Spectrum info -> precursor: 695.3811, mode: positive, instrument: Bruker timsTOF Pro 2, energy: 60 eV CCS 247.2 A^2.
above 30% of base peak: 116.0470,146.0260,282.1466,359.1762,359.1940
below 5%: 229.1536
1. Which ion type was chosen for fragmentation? [2M+Na]+
2. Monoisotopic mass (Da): 336.1950
3. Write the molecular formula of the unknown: C20H24N4O
4. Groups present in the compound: amide, nitrile, benzene ring, pyrazole
5. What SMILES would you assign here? C=CCN(Cc1cccc(C#N)c1)C(=O)c1cc(C)n(C(C)(C)C)n1
